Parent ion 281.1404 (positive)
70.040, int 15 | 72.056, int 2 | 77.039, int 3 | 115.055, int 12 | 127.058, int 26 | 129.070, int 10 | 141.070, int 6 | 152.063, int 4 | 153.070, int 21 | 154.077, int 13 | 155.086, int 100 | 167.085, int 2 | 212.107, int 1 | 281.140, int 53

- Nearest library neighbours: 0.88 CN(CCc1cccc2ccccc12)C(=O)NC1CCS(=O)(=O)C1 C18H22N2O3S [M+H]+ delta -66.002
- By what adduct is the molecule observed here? [M+H]+
- What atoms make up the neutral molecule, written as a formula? C16H16N4O
- Best-matching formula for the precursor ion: C16H17N4O+
- Key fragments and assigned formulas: 155.086 C12H11+; 153.070 C12H9+; 70.040 C2H4N3+
- Degrees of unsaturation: 11
- Resolved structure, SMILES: CC(NC(=O)Cn1cncn1)c1ccc2ccccc2c1
- Instrument: Bruker timsTOF Pro 2
- CE: stepped 20/40/60 eV
- CCS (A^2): 174.9
